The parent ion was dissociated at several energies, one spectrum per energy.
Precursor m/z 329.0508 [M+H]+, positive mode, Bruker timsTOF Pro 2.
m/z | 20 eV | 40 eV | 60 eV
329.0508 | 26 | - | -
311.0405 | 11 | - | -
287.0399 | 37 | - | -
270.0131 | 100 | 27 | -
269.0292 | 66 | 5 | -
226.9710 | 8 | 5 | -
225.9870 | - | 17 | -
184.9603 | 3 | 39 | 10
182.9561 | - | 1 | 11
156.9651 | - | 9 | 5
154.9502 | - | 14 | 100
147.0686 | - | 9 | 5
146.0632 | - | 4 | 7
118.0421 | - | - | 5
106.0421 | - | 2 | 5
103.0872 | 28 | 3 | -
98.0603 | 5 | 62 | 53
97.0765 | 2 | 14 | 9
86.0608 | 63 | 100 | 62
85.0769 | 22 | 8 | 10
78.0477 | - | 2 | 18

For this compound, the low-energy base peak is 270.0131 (C11H13BrNO2+) and the high-energy base peak is 154.9502 (C6H4Br+).
{"fragments": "311.0405 C13H16BrN2O2+, 287.0399 C11H16BrN2O2+, 270.0131 C11H13BrNO2+, 269.0292 C11H14BrN2O+, 225.9870 C9H9BrNO+, 184.9603 C7H6BrO+, 154.9502 C6H4Br+, 103.0872 C4H11N2O+", "formula": "C13H17BrN2O3", "smiles": "Brc1cccc(OCCC(=O)NCCNC(C)=O)c1"}
